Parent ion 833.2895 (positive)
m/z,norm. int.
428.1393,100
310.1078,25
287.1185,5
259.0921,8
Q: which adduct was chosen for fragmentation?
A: [2M+Na]+
Q: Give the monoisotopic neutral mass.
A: 405.1489
Q: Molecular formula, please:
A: C23H20FN3O3
Q: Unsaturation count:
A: 15
Q: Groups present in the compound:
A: amide, aniline nitrogen, nitrile, benzene ring, furan, aryl fluoride
Q: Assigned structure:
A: CN1CCCN(C(=O)c2ccc(COc3ccccc3C#N)o2)c2cc(F)ccc21
Q: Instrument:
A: Bruker timsTOF Pro 2
Q: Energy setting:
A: 60 eV
Q: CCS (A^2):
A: 282.2
